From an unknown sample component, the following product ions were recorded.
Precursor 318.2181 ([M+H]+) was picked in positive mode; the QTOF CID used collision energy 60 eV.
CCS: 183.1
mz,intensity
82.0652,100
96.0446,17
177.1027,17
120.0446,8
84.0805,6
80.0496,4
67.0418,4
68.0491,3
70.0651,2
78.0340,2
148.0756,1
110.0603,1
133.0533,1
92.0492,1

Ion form [M+H]+; neutral M computed as 318.2181 - 1.0073 = 317.2108.
Accurate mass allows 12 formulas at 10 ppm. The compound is C18H27N3O2 (+1.6 ppm, 7 rings plus double bonds).
Candidate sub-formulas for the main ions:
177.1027 C10H13N2O+, loss of C8H15NO
120.0446 C7H6NO+, loss of C11H22N2O
96.0446 C5H6NO+, loss of C13H22N2O
84.0805 C5H10N+, loss of C13H18N2O2
82.0652 C5H8N+, loss of C13H20N2O2
80.0496 C5H6N+, loss of C13H22N2O2
67.0418 C4H5N+, loss of C14H23N2O2
Substructures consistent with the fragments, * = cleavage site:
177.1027 *CN1CCC(Oc2cccnc2)C1
96.0446 *Oc1cccnc1
84.0805 *CN1CCC(*)C1
82.0652 *CN1CCC(*)C1
Answer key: N-(cyclohexylmethyl)-2-[3-(pyridin-3-yloxy)pyrrolidin-1-yl]acetamide (C18H27N3O2); SMILES O=C(CN1CCC(Oc2cccnc2)C1)NCC1CCCCC1
